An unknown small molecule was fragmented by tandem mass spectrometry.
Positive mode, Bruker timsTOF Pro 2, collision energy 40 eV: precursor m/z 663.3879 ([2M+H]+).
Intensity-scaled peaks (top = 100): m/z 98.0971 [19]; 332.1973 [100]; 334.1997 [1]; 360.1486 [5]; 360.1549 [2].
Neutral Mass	331.1896
Precursor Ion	C36H51N6O6+
Fragments	332.1973 C18H26N3O3+; 98.0971 C6H12N+
Formula	C18H25N3O3
Rdbe	8
Groups	amide, tertiary amine, benzene ring, piperidine, morpholine
Smiles	CN1CCCCC1C(=O)Nc1cccc(C(=O)N2CCOCC2)c1
